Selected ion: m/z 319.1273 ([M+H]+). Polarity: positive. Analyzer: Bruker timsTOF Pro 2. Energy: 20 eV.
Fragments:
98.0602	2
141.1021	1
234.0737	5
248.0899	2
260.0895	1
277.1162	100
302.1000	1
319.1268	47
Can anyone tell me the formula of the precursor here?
C14H18F3N2O3+
What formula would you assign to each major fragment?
277.1162 C12H16F3N2O2+, 234.0737 C10H11F3NO2+
m/z 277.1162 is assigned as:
C12H16F3N2O2+
Lost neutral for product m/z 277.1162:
C2H2O
Anyone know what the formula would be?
C14H17F3N2O3
In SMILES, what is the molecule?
O=C1CCN(CCOc2ccc(OC(F)(F)F)cc2)CCN1
